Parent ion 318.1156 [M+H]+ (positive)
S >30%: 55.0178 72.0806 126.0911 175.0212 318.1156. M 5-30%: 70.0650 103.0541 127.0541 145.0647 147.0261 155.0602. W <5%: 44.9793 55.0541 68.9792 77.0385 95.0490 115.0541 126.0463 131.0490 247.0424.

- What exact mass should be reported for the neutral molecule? 317.1086
- What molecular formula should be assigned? C17H19NO3S
- Which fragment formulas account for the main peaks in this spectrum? 175.0212 C10H7OS+, 126.0911 C7H12NO+, 55.0178 C3H3O+
- Annotation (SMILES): C1CCN(C(=O)CCS(=O)(=O)c2ccc3ccccc3c2)C1
- Exam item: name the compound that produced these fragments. 2-naphthyl 3-oxo-3-(1-pyrrolidinyl)propyl sulfone
- Instrument: Orbitrap ID-X, MSn scans merged into one pseudo-MS2
- CE: stepped or merged NCE 20/30/40/60
